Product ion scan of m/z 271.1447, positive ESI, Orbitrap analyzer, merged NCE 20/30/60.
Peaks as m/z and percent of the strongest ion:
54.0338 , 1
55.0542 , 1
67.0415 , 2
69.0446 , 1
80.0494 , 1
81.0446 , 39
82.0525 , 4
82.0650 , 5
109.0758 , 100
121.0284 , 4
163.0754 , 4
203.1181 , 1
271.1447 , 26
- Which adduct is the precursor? [M+H]+
- What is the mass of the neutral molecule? 270.1368
- Molecular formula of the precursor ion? C16H19N2O2+
- Dominant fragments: 121.0284 C7H5O2+; 109.0758 C6H9N2+; 81.0446 C4H5N2+
- Formula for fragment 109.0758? C6H9N2+
- Which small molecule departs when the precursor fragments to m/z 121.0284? C9H14N2
- Give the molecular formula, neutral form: C16H18N2O2
- Double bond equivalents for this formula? 9
- What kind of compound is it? Organic oxygen compounds > Organooxygen compounds > Carbonyl compounds
- Substructure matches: ketone, benzene ring, imidazole
- Propose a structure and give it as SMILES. O=C(c1ccc(OCCCc2cnc[nH]2)cc1)C1CC1
- Chemical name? ciproxifan
